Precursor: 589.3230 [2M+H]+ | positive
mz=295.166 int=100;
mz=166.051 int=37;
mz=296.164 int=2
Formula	C15H22N2O4
Fragments	295.166 C15H23N2O4+, 166.051 C8H8NO3+
Rdbe	6
Groups	amide, pyridine
Smiles	CCC1(NC(=O)Cn2c(C)cc(O)cc2=O)CCOCC1
Instrument	Bruker timsTOF Pro 2
Collision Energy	20 eV
Ccs	235.4
